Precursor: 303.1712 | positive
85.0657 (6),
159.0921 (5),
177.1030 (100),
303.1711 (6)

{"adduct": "[M+H]+", "formula": "C17H22N2O3", "rdbe": "8", "smiles": "O=C(CC1CCCCO1)Nc1ccccc1N1CCCC1=O", "instrument": "Bruker timsTOF Pro 2", "collision_energy": "20 eV", "ccs": "173.3"}
